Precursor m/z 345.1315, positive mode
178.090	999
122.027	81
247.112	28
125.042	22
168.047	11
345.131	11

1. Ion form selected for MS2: [M+H]+
2. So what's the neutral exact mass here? 344.1228
3. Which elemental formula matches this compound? C15H24N2O3S2
4. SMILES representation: CC(Cc1cccs1)NC(=O)N1CCC(C)(C)S(=O)(=O)CC1
5. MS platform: Bruker timsTOF Pro 2
6. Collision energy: 20 eV
